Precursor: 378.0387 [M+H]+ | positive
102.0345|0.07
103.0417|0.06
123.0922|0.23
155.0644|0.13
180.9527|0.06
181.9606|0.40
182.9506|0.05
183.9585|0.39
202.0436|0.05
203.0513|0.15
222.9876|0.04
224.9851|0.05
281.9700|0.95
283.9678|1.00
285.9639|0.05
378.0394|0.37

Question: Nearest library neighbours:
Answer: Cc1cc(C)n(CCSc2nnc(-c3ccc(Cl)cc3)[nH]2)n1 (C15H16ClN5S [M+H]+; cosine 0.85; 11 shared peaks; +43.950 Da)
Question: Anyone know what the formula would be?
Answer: C15H16BrN5S
Question: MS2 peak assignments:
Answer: 281.9700 C10H9BrN3S+, 203.0513 C10H9N3S+, 202.0436 C10H8N3S+, 155.0644 C7H11N2S+, 123.0922 C7H11N2+
Question: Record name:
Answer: 3-(2-bromophenyl)-5-{[2-(3,5-dimethyl-1H-pyrazol-1-yl)ethyl]sulfanyl}-4H-1,2,4-triazole
Question: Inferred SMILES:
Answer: Cc1cc(C)n(CCSc2nnc(-c3ccccc3Br)[nH]2)n1
Question: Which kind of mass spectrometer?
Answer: Bruker timsTOF Pro 2
Question: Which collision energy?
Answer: 20/40/60 eV combined
Question: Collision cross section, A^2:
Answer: 174.2
